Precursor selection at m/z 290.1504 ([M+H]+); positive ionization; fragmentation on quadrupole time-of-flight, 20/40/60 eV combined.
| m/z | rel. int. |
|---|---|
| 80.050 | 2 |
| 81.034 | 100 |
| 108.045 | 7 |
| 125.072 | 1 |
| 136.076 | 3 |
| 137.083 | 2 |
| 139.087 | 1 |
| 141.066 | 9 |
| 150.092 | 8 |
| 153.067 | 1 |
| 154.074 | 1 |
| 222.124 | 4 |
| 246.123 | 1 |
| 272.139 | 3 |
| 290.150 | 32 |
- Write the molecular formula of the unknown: C15H19N3O3
- Candidate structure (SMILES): Cn1c(CN(Cc2ccco2)C2CC2)cc(=O)n(C)c1=O
